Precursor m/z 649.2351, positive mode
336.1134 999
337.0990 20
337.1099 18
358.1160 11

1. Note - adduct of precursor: [2M+Na]+
2. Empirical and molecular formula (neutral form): C17H16FN3O2
3. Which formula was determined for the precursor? C34H32F2N6NaO4+
4. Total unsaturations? 11
5. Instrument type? Bruker timsTOF Pro 2
6. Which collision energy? 20 eV
7. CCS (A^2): 255.6
